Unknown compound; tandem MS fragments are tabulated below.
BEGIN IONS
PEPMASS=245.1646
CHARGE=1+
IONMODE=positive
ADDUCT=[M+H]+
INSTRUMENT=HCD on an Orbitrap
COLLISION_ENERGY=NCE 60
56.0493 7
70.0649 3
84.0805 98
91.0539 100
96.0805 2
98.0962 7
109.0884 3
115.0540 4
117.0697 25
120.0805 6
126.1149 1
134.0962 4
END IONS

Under [M+H]+, neutral M equals 245.1646 - 1.0073 = 244.1573 Da.
Candidates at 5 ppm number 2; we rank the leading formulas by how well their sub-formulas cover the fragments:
C15H20N2O -1.0 ppm, 100%
C10H20F4N2 +4.3 ppm, 0%
C15H20N2O accounts for the largest share of fragment intensity and is selected (-1.0 ppm, RDBE 7).
Identify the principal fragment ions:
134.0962 C9H12N+, loss of C6H9NO
120.0805 C8H10N+, loss of C7H11NO
117.0697 C9H9+, loss of C6H12N2O
98.0962 C6H12N+, loss of C9H9NO
91.0539 C7H7+, loss of C8H14N2O; benzyl/tropylium
84.0805 C5H10N+, loss of C10H11NO; tetrahydropyridinium (piperidine type)
56.0493 C3H6N+, loss of C12H15NO
Which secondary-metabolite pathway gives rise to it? Alkaloids > Lysine alkaloids
Organisms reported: Talaromyces verruculosus
Assigned: Verruculotoxin / C15H20N2O / O=C1NC(Cc2ccccc2)CN2CCCCC12
